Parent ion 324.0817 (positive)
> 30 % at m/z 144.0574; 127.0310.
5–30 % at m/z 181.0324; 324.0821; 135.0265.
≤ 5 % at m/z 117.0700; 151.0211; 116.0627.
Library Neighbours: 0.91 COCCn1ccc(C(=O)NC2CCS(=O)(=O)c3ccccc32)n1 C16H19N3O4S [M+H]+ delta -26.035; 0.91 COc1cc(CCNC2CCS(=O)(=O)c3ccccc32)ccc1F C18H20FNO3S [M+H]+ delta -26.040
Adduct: [M+H]+
Formula: C14H14FN3O3S
Precursor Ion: C14H15FN3O3S+
Fragments: 144.0574 C5H7FN3O+, 135.0265 C8H7S+, 127.0310 C5H4FN2O+
Rdbe: 9
Smiles: Cc1[nH]nc(C(=O)NC2CCS(=O)(=O)c3ccccc32)c1F
Name: N-(1,1-dioxo-3,4-dihydro-2H-1lambda6-benzothiopyran-4-yl)-4-fluoro-5-methyl-1H-pyrazole-3-carboxamide
Instrument: Bruker timsTOF Pro 2
Collision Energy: 20 eV
Ccs: 169.2
